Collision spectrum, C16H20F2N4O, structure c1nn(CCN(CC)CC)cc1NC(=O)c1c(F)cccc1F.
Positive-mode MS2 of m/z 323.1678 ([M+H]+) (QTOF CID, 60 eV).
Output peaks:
>30%:
72.0809 [C4H10N+]	100.1123 [C6H14N+]
5-30%:
141.0145 [C7H3F2O+]
<5%:
70.0655 [C4H8N+]	86.0965 [C5H12N+]	113.0200 [C6H3F2+]
